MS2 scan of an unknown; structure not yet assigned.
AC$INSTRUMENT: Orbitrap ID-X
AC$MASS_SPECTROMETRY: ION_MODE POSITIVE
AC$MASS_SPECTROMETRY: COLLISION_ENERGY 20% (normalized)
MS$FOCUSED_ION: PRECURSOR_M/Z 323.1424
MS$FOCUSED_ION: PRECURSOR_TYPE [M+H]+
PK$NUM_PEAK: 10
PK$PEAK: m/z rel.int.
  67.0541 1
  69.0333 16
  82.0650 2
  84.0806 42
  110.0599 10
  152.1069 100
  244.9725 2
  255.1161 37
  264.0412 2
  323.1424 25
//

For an [M+H]+ ion, the uncharged species has mass 323.1424 - 1.0073 = 322.1351 Da.
Of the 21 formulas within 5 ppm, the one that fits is C16H22N2O3S (0.0 ppm, RDBE 7).
Fragment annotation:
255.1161 C12H19N2O2S+, loss of C4H4O
152.1069 C9H14NO+, loss of C7H9NO2S
110.0599 C6H8NO+, loss of C10H15NO2S
84.0806 C5H10N+, loss of C11H13NO3S; tetrahydropyridinium (piperidine type)
69.0333 C4H5O+, loss of C12H18N2O2S
Cleavage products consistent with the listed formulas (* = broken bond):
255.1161 *N1CCC(NS(=O)(=O)c2ccccc2C)CC1
152.1069 *C1CCN(C(=O)C2CC2)CC1
84.0806 *C1CCN(*)CC1
69.0333 *C(=O)C1CC1
These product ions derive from Cc1ccccc1S(=O)(=O)NC1CCN(C(=O)C2CC2)CC1, molecular formula C16H22N2O3S.
